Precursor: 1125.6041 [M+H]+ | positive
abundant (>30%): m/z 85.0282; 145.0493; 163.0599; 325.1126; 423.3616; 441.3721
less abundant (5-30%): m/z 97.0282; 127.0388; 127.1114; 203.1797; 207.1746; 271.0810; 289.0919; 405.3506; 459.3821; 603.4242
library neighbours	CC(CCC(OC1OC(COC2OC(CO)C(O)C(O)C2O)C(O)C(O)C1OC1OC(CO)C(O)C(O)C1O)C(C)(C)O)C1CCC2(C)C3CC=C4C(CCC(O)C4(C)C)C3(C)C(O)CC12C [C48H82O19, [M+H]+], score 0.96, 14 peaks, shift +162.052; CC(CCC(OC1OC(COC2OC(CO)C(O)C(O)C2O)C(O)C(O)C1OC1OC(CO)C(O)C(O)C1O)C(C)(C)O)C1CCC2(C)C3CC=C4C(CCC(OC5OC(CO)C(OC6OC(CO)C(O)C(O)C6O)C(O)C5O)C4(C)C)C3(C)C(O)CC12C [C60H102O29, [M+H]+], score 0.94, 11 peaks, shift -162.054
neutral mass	1124.5979
formula	C54H92O24
precursor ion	C54H93O24+
class	Lipids and lipid-like molecules > Steroids and steroid derivatives
np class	Terpenoids; Triterpenoids
smiles	O(C1OC(CO)C(O)C(O)C1O)C1CCC2C(=CCC3C2(C)C(O)CC2(C)C(C(C)CCC(OC4OC(COC5OC(CO)C(O)C(O)C5O)C(O)C(O)C4OC4OC(CO)C(O)C(O)C4O)C(C)(C)O)CCC32C)C1(C)C
name	Siamenoside I
main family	Cucurbitaceae
instrument	Orbitrap ID-X
collision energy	20% (normalized)
